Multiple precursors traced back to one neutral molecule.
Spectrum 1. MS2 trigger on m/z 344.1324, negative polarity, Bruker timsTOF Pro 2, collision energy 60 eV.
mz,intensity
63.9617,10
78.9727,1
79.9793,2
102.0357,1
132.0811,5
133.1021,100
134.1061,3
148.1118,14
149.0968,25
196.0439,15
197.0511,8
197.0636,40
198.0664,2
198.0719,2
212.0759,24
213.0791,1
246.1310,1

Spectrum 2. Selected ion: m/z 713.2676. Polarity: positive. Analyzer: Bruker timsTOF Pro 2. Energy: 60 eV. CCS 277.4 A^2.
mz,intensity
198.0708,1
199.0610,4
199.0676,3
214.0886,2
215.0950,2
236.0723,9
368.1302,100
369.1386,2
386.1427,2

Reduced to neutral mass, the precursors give 345.1397 from 344.1324 as [M-H]-, 345.1392 from 713.2676 as [2M+Na]+.
Suggest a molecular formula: C19H23NO3S
Peak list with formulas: from the [M-H]- precursor, 212.0759 C10H14NO2S-, 197.0636 C10H13O2S-, 196.0439 C9H10NO2S-, 133.1021 C10H13-, 63.9617 O2S-
Structure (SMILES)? CC(C)(C)c1ccc(S(=O)(=O)NC2c3ccccc3CC2O)cc1
